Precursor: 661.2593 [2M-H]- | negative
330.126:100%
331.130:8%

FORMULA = C17H18FN3O3
FRAGMENTS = 330.126 C17H17FN3O3-
INSTRUMENT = Bruker timsTOF Pro 2
COLLISION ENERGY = 20 eV
CCS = 245.5
